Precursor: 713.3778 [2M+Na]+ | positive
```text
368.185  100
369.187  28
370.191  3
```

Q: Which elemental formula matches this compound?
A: C20H27NO4
Q: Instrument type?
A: Bruker timsTOF Pro 2
Q: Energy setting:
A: 60 eV
Q: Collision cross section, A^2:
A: 266.0
